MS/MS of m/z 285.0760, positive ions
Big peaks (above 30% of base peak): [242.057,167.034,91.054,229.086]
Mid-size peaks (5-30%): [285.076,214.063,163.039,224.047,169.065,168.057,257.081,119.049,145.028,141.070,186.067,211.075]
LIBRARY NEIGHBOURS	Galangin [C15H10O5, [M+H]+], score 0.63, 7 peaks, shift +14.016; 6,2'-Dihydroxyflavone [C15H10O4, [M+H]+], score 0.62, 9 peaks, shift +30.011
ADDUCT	[M+H]+
FORMULA	C16H12O5
NEUTRAL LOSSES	CO (carbon monoxide) to 257.081
CLASS	Isoflavonoids
NP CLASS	Shikimates and Phenylpropanoids / Isoflavonoids / Isoflavones
NAME	Prunetin
SMILES	COc1cc(O)c2c(=O)c(-c3ccc(O)cc3)coc2c1
REPORTED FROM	Pterocarpus angolensis, Trifolium pratense, Prunus cerasus and 19 more
INSTRUMENT	Orbitrap ID-X
COLLISION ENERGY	NCE 60
